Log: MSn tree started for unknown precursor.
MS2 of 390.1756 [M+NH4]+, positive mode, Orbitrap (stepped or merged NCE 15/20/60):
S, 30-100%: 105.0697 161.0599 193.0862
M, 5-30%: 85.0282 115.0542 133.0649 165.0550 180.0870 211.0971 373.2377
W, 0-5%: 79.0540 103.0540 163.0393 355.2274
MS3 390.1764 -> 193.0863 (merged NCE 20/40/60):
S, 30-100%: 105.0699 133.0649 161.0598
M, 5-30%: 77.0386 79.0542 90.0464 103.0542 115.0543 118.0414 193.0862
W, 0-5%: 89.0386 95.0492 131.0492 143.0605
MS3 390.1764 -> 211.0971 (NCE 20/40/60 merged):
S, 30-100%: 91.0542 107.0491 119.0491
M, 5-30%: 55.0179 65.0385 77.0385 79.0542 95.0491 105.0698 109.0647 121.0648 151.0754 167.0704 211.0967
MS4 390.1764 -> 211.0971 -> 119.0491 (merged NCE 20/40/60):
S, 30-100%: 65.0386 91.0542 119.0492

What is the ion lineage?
C17H28NO9+ -(C6H15NO6)-> C11H13O3+
C17H28NO9+ -(C6H13NO5)-> C11H15O4+ -(C3H8O3)-> C8H7O+
Question: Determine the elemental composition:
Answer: C17H24O9
Question: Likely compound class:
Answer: Carbohydrates and carbohydrate conjugates
Question: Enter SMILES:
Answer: COc1cc(C=CCO)cc(OC)c1OC1OC(CO)C(O)C(O)C1O
Question: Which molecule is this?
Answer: Syringin
Question: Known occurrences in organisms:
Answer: Eleutherococcus senticosus, Viscum album, Magnolia obovata and 79 more
